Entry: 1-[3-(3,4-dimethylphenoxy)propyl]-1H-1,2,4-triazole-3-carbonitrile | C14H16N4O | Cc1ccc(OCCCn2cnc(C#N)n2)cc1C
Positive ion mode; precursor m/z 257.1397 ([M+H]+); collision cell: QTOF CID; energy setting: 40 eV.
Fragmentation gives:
strong (>30%): 105.0706 135.0662 135.0802 107.0869
medium (5-30%): 79.0550 77.0400 115.0539 103.0543 91.0554 107.0351 107.0495 122.0723
